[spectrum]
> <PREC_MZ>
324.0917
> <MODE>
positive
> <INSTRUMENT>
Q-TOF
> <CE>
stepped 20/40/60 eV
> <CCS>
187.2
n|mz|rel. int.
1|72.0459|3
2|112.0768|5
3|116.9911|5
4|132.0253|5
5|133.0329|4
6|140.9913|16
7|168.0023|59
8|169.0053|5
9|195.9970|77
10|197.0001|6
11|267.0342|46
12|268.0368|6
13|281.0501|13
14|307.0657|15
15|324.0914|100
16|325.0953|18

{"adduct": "[M+H]+", "formula": "C15H15ClFN3O2", "smiles": "CC1CNCCN1C(=O)c1cc(-c2cccc(Cl)c2F)no1"}
